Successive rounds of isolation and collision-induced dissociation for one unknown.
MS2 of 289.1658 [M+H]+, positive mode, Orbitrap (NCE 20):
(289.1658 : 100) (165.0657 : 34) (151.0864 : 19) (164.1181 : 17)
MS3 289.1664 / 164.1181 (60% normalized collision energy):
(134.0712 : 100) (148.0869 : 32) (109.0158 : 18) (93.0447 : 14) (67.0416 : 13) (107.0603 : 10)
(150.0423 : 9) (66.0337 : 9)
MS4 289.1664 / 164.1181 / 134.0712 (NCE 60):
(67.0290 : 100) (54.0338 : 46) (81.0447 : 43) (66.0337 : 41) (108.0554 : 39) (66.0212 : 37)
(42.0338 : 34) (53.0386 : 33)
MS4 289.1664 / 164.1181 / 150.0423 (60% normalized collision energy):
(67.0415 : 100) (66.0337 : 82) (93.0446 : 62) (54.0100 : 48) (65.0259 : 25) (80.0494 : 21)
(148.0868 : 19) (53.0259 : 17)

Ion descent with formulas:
C15H21N4O2+, minus C6H7NO2 gives C9H14N3+, minus C2H6 gives C7H8N3+
{"formula": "C15H20N4O2", "smiles": "COc1cccnc1N(C)C(=O)c1cc(C(C)C)nn1C"}
